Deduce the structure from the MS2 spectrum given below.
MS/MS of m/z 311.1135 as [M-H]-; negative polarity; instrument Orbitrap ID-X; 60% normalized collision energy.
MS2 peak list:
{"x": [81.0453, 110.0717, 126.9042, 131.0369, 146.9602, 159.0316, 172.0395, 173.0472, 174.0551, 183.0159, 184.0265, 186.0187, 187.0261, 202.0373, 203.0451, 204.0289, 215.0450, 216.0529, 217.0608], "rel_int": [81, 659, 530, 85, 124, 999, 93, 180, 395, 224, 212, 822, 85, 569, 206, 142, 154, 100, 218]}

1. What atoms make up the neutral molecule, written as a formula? C16H16N4O3
2. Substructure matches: amide, methoxy, benzene ring, pyridine, imidazole
3. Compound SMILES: COc1ccc2c(=O)c(C(=O)NCCc3cnc[nH]3)c[nH]c2c1
